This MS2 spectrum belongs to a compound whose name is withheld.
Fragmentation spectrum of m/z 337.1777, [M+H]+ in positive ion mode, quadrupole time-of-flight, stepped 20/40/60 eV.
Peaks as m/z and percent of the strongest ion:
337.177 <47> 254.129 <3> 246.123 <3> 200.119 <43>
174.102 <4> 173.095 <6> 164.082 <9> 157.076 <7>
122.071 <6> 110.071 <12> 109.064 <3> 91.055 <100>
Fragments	246.123 C11H14N6O+; 200.119 C12H14N3+; 174.102 C10H12N3+; 164.082 C8H10N3O+; 157.076 C10H9N2+; 122.071 C6H8N3+; 110.071 C5H8N3+; 91.055 C7H7+
Formula	C18H20N6O
Smiles	Cn1cc(N2CCC(Nc3cnn(Cc4ccccc4)c3)C2=O)cn1
Name	3-[(1-benzyl-1H-pyrazol-4-yl)amino]-1-(1-methyl-1H-pyrazol-4-yl)pyrrolidin-2-one
